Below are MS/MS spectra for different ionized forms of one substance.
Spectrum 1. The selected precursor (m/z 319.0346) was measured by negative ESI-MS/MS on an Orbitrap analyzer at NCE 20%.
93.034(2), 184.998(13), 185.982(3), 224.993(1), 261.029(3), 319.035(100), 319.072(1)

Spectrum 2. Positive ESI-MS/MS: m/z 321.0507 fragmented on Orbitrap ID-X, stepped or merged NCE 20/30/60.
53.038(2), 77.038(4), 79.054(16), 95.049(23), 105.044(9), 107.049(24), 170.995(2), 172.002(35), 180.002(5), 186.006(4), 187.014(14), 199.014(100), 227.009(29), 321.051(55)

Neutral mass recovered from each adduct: 320.0419 from 319.0346 as [M-H]-, 320.0434 from 321.0507 as [M+H]+.
{"formula": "C15H10F2N2O2S", "fragments": "from the [M-H]- precursor, 184.998 C7H3F2N2S-", "smiles": "O=C(COc1ccccc1)Nc1nc2c(F)cc(F)cc2s1"}
